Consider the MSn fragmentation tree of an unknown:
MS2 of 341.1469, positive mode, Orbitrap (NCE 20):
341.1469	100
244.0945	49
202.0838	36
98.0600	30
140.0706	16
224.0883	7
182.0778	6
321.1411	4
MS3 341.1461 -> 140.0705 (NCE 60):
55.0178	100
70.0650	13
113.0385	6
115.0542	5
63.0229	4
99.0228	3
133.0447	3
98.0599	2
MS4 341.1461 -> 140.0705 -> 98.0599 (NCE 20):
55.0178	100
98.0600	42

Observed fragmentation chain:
C17H20F3N2O2+ -(C10H10F3N)-> C7H10NO2+ -(C2H2O)-> C5H8NO+
1. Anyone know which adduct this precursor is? [M+H]+
2. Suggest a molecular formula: C17H19F3N2O2
3. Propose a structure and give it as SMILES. O=C1CCCC(CC(=O)N2CCc3cccc(C(F)(F)F)c3C2)N1
